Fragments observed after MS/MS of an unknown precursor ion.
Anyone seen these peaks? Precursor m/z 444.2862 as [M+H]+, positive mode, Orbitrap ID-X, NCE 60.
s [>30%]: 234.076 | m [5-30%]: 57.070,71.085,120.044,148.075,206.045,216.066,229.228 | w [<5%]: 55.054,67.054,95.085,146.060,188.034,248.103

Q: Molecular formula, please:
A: C25H37N3O4
Q: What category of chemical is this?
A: Quinolines and derivatives / Quinoline carboxamides
Q: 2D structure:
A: CCCCCCCCCCCCC(=O)NNC(=O)c1c(O)c2ccccc2n(CC)c1=O
